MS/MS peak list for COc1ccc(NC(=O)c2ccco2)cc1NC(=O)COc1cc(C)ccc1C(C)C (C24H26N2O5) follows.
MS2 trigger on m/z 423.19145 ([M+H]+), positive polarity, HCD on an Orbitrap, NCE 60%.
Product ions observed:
177.06597 100
135.08024 48
105.06958 28
162.04225 21
95.01246 18
202.07394 15
230.06908 13
121.06455 11
91.05388 10
163.11175 10
137.07080 7
217.09761 7
